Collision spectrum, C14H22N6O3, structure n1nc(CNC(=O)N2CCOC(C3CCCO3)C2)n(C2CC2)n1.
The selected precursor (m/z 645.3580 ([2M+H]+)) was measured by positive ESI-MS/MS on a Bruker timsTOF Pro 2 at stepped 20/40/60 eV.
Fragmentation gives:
strong (>30%): 323.1821 [C14H23N6O3+] 158.1187 [C8H16NO2+]
medium (5-30%): 97.0639 [C6H9O+]
weak (<5%): 107.0237 [C5H3N2O+] 167.0817 [C8H11N2O2+]
CCS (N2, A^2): 242.7
